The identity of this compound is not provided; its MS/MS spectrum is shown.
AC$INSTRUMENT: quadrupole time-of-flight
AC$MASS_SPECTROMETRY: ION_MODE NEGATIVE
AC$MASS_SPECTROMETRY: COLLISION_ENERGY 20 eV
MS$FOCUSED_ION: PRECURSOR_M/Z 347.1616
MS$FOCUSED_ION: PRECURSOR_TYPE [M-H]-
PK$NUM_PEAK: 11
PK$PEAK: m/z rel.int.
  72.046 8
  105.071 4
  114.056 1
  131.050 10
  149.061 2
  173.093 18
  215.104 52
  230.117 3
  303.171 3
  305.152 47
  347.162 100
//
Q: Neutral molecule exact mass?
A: 348.1685
Q: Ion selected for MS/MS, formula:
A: C18H23N2O5-
Q: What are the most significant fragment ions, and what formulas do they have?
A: 305.152 C16H21N2O4-; 230.117 C14H16NO2-; 215.104 C9H15N2O4-; 173.093 C7H13N2O3-; 131.050 C9H7O-; 105.071 C8H9-; 72.046 C3H6NO-
Q: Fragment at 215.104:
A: C9H15N2O4-
Q: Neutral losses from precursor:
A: C2H2O (ketene) to 305.152
Q: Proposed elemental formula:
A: C18H24N2O5
Q: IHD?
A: 8
Q: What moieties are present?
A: carboxylic acid; amide; benzene ring; morpholine
Q: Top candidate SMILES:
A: CC(=O)N(CC(=O)O)CC1CN(C(=O)Cc2ccccc2C)CCO1
Q: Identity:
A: 2-[N-({4-[2-(2-methylphenyl)acetyl]morpholin-2-yl}methyl)acetamido]acetic acid
